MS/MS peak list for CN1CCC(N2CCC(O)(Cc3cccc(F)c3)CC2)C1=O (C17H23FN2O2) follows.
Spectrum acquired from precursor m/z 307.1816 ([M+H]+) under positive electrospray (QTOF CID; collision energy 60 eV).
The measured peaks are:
80.0503; 3 | 82.0656; 7 C5H8N+ | 83.0295; 11 | 94.0659; 2 | 98.0604; 72 C5H8NO+ | 99.0683; 38 C5H9NO+ | 99.0918; 26 C5H11N2+ | 108.0808; 2 C7H10N+ | 109.0453; 100 C7H6F+ | 115.0541; 4 C9H7+ | 123.0607; 3 C8H8F+ | 127.0870; 14 C6H11N2O+ | 133.0452; 8 C9H6F+ | 135.0611; 5 C9H8F+ | 146.0527; 5 C10H7F+ | 147.0612; 7 C10H8F+
